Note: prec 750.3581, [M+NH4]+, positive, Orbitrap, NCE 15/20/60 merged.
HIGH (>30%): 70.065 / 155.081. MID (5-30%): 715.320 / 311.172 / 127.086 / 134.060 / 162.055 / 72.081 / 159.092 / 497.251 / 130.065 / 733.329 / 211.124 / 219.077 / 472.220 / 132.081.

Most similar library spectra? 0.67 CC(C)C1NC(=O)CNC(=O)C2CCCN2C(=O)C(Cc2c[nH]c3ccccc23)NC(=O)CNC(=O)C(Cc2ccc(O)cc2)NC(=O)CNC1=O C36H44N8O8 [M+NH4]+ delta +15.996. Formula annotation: C36H44N8O9. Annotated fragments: 715.320 C36H43N8O8+, 72.081 C4H10N+, 70.065 C4H8N+. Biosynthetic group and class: Amino acids and Peptides / Oligopeptides / Cyclic peptides. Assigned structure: CC(C)C1NC(=O)CNC(=O)C2CCCN2C(=O)C(Cc2c[nH]c3ccccc23)NC(=O)CNC(=O)C(C(O)c2ccc(O)cc2)NC(=O)CNC1=O.
